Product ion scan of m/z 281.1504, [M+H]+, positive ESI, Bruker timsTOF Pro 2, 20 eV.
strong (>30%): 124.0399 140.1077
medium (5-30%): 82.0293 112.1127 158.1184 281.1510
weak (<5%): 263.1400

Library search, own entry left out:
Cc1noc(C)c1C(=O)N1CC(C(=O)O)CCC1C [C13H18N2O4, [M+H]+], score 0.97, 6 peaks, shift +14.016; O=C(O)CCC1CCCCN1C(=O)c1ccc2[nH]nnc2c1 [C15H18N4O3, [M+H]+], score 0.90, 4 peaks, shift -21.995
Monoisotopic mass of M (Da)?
280.1423
Composition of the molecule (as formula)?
C14H20N2O4
The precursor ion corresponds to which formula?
C14H21N2O4+
Top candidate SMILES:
Cc1noc(C)c1C(=O)N1C(C)CCC(C(=O)O)C1C
